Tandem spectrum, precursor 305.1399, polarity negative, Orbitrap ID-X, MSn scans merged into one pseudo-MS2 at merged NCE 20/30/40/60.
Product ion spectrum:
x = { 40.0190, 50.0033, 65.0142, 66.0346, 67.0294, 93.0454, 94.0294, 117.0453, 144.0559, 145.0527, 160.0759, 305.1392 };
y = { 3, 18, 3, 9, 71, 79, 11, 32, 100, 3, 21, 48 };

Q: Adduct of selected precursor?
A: [M-H]-
Q: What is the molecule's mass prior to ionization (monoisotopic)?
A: 306.1481
Q: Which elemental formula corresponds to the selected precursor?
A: C18H17N4O-
Q: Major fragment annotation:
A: 160.0759 C10H10NO-; 144.0559 C8H6N3-; 93.0454 C5H5N2-; 67.0294 C3H3N2-; 50.0033 C3N-
Q: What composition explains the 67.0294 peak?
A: C3H3N2-
Q: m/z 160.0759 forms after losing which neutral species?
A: C8H7N3
Q: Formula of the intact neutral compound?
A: C18H18N4O
Q: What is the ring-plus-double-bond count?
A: 12
Q: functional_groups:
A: amide; benzene ring; pyridine; pyrazole
Q: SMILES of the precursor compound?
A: Cc1cc(C)c(NC(=O)c2ccc(-n3cccn3)nc2)c(C)c1
